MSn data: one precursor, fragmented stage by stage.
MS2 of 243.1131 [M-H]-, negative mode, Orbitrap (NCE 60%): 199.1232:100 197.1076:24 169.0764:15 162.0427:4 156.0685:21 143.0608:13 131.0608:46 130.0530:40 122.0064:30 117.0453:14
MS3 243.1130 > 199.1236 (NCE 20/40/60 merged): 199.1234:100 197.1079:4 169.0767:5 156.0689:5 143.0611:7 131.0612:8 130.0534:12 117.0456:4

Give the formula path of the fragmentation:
C14H15N2O2- -(CO2)-> C13H15N2-
Which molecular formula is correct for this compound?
C14H16N2O2
In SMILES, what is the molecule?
O=C(O)C1CCCCC1c1nc2ccccc2[nH]1
